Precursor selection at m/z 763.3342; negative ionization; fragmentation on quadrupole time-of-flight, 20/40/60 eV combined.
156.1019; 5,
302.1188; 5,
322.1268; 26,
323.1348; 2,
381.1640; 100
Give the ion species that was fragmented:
[2M-H]-
Molecule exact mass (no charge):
382.1704
Which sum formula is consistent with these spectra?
C19H24F2N2O4
What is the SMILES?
CC(=O)NC(CC(=O)N1CCCC(CCC(=O)O)C1)c1c(F)cccc1F
Give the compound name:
3-{1-[3-(2,6-difluorophenyl)-3-acetamidopropanoyl]piperidin-3-yl}propanoic acid
